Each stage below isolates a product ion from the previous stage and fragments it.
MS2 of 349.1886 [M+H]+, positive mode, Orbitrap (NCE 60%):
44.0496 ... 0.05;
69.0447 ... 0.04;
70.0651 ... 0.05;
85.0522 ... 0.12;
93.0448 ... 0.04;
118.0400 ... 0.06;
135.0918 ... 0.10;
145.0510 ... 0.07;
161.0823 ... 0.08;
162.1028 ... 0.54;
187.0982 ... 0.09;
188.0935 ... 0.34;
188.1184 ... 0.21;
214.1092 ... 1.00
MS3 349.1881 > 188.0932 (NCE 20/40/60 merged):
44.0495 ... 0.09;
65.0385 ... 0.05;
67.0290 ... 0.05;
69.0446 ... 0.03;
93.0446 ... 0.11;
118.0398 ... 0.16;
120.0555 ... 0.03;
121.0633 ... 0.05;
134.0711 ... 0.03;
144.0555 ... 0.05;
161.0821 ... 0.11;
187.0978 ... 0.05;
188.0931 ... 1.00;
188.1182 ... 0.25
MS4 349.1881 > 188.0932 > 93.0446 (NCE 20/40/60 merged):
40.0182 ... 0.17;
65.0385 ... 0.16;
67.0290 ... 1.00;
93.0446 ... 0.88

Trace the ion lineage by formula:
C18H21N8+ -(C9H11N3)-> C9H10N5+ -(C4H5N3)-> C5H5N2+
Q: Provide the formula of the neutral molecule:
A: C18H20N8
Q: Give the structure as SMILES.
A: c1cn(-c2cc(N3CCN(c4cc(C5CC5)ncn4)CC3)ncn2)cn1
